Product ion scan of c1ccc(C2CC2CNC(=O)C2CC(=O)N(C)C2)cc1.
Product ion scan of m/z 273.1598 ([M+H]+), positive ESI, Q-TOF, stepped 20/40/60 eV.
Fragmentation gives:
+++ over 30%: 131.086; 91.055; 230.118; 273.160 | ++ 5 to 30%: 98.061; 116.063; 155.082; 126.056; 115.055; 129.071; 148.113; 143.081; 128.062; 202.123; 100.040 | + up to 5%: 70.065; 103.055
CCS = 156.8
